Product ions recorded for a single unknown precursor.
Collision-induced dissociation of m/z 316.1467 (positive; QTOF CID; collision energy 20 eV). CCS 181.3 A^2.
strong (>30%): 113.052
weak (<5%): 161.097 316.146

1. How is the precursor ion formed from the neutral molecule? [M+H]+
2. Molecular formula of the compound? C17H18FN3O2
3. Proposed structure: O=C(NCc1ccccc1OC1CCC1)Nc1ccncc1F
